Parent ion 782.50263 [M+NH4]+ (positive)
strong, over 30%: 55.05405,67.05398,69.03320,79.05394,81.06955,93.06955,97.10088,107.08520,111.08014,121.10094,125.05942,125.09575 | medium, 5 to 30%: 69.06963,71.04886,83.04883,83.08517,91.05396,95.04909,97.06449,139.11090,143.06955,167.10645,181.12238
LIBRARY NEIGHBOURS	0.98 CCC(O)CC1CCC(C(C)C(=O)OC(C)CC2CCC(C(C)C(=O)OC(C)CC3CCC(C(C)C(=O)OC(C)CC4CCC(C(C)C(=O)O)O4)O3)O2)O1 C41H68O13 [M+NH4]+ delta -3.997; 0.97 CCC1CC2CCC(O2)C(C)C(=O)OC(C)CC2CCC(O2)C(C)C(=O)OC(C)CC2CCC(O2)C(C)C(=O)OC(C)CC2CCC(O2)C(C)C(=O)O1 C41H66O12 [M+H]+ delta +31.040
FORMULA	C42H68O12
CLASS	Phenylpropanoids and polyketides / Macrolides and analogues
NP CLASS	Polyketides; Polyethers
SMILES	CCC1CC2CCC(O2)C(C)C(=O)OC(C)CC2CCC(O2)C(C)C(=O)OC(CC)CC2CCC(O2)C(C)C(=O)OC(C)CC2CCC(O2)C(C)C(=O)O1
NAME	Dinactin
MAIN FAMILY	Streptomycetaceae
INSTRUMENT	Orbitrap ID-X
COLLISION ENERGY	60% (normalized)
